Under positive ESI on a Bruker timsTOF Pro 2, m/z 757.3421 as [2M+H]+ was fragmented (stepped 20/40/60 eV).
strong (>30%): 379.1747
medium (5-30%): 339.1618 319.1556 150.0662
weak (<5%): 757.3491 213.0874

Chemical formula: C19H21F3N4O
Annotated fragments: 339.1618 C19H20FN4O+; 319.1556 C19H19N4O+; 150.0662 C7H8N3O+
Substructure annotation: amide; secondary amine; benzene ring; pyrrolidine; pyrazole; trifluoromethyl
So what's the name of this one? 2-methyl-1-{2H,4H,5H,6H,7H-pyrazolo[4,3-c]pyridine-3-carbonyl}-2-[4-(trifluoromethyl)phenyl]pyrrolidine
Canonical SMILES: CC1(c2ccc(C(F)(F)F)cc2)CCCN1C(=O)c1[nH]nc2c1CNCC2
